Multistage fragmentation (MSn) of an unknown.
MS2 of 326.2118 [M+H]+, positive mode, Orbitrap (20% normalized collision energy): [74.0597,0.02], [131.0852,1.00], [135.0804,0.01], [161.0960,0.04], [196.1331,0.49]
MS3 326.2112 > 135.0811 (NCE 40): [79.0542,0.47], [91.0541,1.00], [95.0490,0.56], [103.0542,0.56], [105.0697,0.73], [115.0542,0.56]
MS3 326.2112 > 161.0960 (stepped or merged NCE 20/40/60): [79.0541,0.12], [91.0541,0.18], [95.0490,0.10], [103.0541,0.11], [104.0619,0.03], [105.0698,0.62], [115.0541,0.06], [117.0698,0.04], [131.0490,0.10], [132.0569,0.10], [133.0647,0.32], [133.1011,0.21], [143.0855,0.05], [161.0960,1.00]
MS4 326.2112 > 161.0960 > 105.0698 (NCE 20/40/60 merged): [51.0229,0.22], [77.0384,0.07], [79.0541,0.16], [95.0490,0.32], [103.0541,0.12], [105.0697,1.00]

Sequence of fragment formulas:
C21H28NO2+ -(C12H17NO)-> C9H11O+
C21H28NO2+ -(C10H15NO)-> C11H13O+ -(C3H4O)-> C8H9+
Molecular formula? C21H27NO2. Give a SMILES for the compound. C(C)c1ccccc1OCC(O)CNC1CCCc2ccccc21.
